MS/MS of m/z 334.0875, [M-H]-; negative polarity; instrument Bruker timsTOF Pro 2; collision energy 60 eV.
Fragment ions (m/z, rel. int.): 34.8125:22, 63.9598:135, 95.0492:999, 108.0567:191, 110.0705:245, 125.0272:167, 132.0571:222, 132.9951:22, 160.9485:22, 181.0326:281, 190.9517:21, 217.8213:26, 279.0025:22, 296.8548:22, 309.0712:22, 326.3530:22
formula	C15H17N3O4S
name	7-[methyl(1-methyl-1H-pyrazol-4-yl)sulfamoyl]-2,3-dihydro-1H-indene-5-carboxylic acid
smiles	CN(c1cnn(C)c1)S(=O)(=O)c1cc(C(=O)O)cc2c1CCC2
